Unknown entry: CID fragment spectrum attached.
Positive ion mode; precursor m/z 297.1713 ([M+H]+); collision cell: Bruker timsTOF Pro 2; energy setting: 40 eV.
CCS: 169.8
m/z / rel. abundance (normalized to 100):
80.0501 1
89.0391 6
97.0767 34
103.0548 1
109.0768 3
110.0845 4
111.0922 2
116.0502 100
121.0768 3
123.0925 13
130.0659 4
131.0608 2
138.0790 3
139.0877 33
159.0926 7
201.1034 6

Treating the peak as [M+H]+ leaves a neutral of 297.1713 - 1.0073 = 296.1640 Da.
Considering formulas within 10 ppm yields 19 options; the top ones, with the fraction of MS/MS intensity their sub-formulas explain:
C17H20N4O +1.1 ppm, 99%
C14H21FN4O2 -2.8 ppm, 96%
C15H25N2O2P -4.5 ppm, 96%
C10H17FN10 +6.3 ppm, 81%
Equal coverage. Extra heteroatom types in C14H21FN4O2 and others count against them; C17H20N4O stands (+1.1 ppm, RDBE 10).
Annotated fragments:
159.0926 C10H11N2+, loss of C7H10N2O
139.0877 C7H11N2O+, loss of C10H10N2
123.0925 C7H11N2+, loss of C10H10N2O
116.0502 C8H6N+, loss of C9H15N3O
97.0767 C5H9N2+, loss of C12H12N2O
Suggested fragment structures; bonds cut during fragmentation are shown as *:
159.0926 *CCN(*)Cc1cccc(C#N)c1
139.0877 *OCC(*)c1c(C)n[nH]c1C
123.0925 *CC(*)c1c(C)n[nH]c1C
116.0502 *Cc1cccc(C#N)c1
In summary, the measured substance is Cc1n[nH]c(C)c1C1COCCN1Cc1cccc(C#N)c1, of composition C17H20N4O.
